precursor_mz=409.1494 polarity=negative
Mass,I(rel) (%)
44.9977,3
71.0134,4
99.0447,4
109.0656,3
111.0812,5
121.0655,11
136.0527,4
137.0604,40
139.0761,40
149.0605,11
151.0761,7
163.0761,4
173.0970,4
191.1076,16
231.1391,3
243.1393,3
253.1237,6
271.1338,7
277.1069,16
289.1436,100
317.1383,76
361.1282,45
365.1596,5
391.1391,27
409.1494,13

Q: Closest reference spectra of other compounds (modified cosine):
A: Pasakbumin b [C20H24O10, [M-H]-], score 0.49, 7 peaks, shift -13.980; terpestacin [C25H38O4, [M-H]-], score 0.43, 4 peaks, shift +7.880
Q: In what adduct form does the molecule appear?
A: [M-H]-
Q: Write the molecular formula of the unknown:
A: C20H26O9
Q: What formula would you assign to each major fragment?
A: 361.1282 C19H21O7-; 317.1383 C18H21O5-; 289.1436 C17H21O4-
Q: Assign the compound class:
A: Prenol lipids
Q: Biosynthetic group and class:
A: Terpenoids > Triterpenoids
Q: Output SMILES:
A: CC1=CC(=O)C(O)C2(C)C1CC1OC(=O)C(O)C3(O)C(C)C(O)C4(O)OCC13C42
Q: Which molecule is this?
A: 13,21-dihydroeurycomanone
Q: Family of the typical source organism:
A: Simaroubaceae
Q: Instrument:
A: Orbitrap ID-X
Q: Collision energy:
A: stepped or merged NCE 15/20/60
